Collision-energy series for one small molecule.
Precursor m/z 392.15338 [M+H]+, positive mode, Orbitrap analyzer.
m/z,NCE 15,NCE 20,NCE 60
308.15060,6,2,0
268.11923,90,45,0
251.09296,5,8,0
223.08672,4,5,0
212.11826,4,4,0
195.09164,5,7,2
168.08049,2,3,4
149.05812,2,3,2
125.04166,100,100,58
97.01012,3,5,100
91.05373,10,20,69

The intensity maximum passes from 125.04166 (C7H9S+) at low energy to 97.01012 (C5H5S+) at high energy.
fragments	268.11923 C14H14N5O+; 125.04166 C7H9S+; 97.01012 C5H5S+; 91.05373 C7H7+
formula	C21H21N5OS
smiles	CCC(NC(=O)c1nnn(Cc2ccccc2)c1-n1cccc1)c1cccs1
